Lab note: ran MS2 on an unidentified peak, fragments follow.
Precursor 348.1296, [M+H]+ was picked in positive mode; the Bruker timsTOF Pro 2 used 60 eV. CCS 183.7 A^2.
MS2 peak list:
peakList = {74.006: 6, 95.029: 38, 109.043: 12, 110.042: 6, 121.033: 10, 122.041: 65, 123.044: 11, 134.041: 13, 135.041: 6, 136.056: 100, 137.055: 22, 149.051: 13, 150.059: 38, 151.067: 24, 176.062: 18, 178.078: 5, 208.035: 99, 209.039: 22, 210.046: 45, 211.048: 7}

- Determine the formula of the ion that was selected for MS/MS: C16H19FN5OS+
- Which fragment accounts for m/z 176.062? C9H7FN3+
- What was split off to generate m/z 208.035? C7H12N2O
- MolecularFormula: C16H18FN5OS
- Hydrogen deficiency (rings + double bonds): 10
- Groups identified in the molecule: thioether; benzene ring; aryl fluoride
- Structure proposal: CCCCc1nc(CSc2nnc(-c3ccc(F)cc3)n2C)no1
